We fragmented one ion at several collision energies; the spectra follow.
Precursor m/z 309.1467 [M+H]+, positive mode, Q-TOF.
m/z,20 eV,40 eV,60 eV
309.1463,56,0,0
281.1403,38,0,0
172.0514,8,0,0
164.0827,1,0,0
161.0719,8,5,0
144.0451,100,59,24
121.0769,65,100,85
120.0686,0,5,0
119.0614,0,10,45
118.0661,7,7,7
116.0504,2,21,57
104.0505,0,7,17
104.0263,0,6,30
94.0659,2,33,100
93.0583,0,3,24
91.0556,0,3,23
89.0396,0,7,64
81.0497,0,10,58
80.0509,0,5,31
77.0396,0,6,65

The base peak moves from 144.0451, C9H6NO+, at the lowest energy to 94.0659, C6H8N+, at the highest.
Suggest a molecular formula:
C16H16N6O
Please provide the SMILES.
c1cc(C(=O)NC2CCc3[nH]ncc3C2)ccc1-n1ccnn1
Chemical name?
N-(4,5,6,7-tetrahydro-1H-indazol-5-yl)-4-(1H-1,2,3-triazol-1-yl)benzamide
